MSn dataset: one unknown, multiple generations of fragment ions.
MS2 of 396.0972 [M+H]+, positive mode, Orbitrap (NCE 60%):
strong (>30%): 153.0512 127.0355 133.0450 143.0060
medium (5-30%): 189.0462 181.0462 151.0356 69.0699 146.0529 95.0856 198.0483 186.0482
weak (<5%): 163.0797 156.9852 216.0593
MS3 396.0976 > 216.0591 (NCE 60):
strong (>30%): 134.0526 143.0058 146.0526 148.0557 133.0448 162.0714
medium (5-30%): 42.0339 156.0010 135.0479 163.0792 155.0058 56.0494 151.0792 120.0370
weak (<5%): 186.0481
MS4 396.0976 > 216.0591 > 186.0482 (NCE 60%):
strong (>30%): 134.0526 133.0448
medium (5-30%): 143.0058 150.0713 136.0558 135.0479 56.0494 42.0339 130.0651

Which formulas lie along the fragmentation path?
C20H18ClF3NO2+ -(C10H6F2O)-> C10H12ClFNO+ -(CH2O)-> C9H10ClFN+
Question: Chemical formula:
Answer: C20H17ClF3NO2
Question: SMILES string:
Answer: O=C(NC1CCOC1c1ccc(Cl)c(F)c1)C1CC1c1c(F)cccc1F
